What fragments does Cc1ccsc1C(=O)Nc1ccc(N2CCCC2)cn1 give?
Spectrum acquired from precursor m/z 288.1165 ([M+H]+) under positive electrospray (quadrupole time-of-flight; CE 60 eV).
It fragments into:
strong (>30%): 125.0060 [C6H5OS+]
medium (5-30%): 78.0339 [C5H4N+] 97.0109 [C5H5S+] 105.0452 [C6H5N2+] 120.0813 121.0775 [C7H9N2+] 130.0657 [C9H8N+] 147.0922 [C9H11N2+] 162.1033 [C9H12N3+]
weak (<5%): 77.0389 80.0499 [C5H6N+] 103.0545 118.0654 [C8H8N+] 119.0607 [C7H7N2+] 131.0611 [C8H7N2+] 132.0691 [C8H8N2+]
